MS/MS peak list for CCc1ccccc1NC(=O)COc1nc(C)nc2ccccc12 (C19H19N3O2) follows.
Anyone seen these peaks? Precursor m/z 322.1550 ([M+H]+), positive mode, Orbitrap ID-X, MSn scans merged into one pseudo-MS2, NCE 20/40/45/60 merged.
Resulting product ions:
42.0338	17
65.0385	13
89.0385	21
92.0494	20
104.0255	11
116.0494	41
120.0443	16
144.0443	44
161.0708	100
173.0709	89
201.0658	26
322.1549	80
